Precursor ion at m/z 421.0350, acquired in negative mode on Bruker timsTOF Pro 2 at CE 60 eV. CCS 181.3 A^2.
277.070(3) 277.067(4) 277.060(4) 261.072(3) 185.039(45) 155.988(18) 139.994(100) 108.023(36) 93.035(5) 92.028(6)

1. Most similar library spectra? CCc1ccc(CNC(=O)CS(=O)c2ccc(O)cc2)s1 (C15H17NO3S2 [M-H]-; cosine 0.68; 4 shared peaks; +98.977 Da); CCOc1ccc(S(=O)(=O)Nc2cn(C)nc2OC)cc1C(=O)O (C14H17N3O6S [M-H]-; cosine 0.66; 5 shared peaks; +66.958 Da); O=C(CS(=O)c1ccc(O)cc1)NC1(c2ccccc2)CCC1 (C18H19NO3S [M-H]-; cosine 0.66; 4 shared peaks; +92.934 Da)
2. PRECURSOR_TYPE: [M+HCOO]-
3. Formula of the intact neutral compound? C14H14F2N2O4S2
4. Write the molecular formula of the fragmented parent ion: C15H15F2N2O6S2-
5. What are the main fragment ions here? 185.039 C7H9N2O2S-, 139.994 C6H4O2S-
6. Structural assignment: S(=O)(=O)(c1ccc(S(=O)(=O)C(F)F)cc1)N(C)Cc1cccnc1
